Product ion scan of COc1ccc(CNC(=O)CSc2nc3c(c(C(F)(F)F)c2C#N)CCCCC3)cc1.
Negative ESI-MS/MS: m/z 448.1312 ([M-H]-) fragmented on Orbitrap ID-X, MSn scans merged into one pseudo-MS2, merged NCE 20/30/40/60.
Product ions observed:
(255.074, 1.000)
(374.146, 0.299)
(271.051, 0.295)
(269.035, 0.259)
(57.975, 0.161) "CNS-"
(448.128, 0.140) "C22H21F3N3O2S-"
(41.998, 0.101) "CNO-"
(241.004, 0.087) "C10H4F3N2S-"
(118.029, 0.058) "C7H4NO-"
(285.066, 0.056)
(311.045, 0.050)
(270.043, 0.045)
(255.020, 0.044)
(68.995, 0.043) "CF3-"
(334.134, 0.027)
(299.105, 0.024)
